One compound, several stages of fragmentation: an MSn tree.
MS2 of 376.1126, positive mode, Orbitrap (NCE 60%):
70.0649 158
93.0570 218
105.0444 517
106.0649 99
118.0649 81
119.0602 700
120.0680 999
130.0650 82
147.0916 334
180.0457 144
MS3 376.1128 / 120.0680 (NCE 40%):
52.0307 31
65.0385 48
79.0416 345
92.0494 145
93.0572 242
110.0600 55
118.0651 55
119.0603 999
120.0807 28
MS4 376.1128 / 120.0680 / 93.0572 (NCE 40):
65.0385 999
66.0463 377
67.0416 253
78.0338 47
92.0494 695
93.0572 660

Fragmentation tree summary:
C18H19FN3O3S+, minus C11H11FNO3S gives C7H8N2+, minus CHN gives C6H7N+
adduct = [M+H]+
formula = C18H18FN3O3S
smiles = O=C1CCc2cc(S(=O)(=O)N3CCCC3c3cccnc3)c(F)cc2N1
